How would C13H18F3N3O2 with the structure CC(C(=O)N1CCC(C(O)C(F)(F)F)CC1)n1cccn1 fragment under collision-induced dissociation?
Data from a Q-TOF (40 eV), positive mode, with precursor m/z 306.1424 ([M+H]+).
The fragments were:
{95.0612 : 77.1 / 154.0483 : 3.6 / 164.0697 : 9.8 / 182.0800 : 86.9 / 184.0957 : 18.7 / 210.1113 : 100.0}
Collision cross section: 165.8
